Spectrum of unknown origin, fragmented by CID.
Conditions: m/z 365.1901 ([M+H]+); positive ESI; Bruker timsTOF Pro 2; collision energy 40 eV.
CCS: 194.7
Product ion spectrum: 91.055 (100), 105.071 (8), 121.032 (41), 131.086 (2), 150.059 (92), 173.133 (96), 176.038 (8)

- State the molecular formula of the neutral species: C19H28N2O3S
- Which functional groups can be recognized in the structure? urea; benzene ring
- Suggested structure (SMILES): O=C(NCc1ccc(C2CCCCC2)cc1)N1CCCS(=O)(=O)CC1
- Name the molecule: N-[(4-cyclohexylphenyl)methyl]-1,1-dioxo-1lambda6,4-thiazepane-4-carboxamide
